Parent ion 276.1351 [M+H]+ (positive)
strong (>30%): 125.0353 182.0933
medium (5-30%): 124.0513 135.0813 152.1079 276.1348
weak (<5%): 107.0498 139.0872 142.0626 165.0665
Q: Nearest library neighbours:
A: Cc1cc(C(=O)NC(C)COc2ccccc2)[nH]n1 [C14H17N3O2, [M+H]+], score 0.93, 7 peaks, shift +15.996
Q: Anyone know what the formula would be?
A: C14H17N3O3
Q: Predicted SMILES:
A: Cc1n[nH]c(C(=O)NC(C)COc2ccccc2)c1O
Q: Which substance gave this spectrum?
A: 4-hydroxy-3-methyl-N-(1-phenoxypropan-2-yl)-1H-pyrazole-5-carboxamide
Q: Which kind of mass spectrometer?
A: Bruker timsTOF Pro 2
Q: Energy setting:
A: 20 eV
Q: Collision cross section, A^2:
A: 166.0
